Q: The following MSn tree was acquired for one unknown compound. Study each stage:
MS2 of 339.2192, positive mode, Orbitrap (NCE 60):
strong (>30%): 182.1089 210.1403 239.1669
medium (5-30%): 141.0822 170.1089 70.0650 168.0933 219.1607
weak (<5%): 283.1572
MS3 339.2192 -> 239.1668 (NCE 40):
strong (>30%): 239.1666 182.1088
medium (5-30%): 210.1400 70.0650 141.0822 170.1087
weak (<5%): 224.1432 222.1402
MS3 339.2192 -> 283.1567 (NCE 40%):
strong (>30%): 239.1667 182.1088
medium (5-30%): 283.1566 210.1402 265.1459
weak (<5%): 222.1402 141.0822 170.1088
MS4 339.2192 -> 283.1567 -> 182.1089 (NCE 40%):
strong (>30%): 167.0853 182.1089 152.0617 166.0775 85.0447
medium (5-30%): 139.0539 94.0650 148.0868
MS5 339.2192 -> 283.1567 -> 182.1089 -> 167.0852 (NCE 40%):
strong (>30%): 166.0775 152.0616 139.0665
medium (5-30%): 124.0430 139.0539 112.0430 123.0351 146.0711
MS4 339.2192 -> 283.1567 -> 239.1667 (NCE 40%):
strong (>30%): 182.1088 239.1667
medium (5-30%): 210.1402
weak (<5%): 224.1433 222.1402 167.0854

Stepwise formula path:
C17H28FN4O2+ -(C5H8O2)-> C12H20FN4+
C17H28FN4O2+ -(C4H8)-> C13H20FN4O2+ -(C4H7NO2)-> C9H13FN3+ -(CH3)-> C8H10FN3+
C17H28FN4O2+ -(C4H8)-> C13H20FN4O2+ -(CO2)-> C12H20FN4+
adduct: [M+H]+
formula: C17H27FN4O2
smiles: C(C)(C)c1ncnc(N(C)CC2CN(C(=O)OC(C)(C)C)C2)c1F
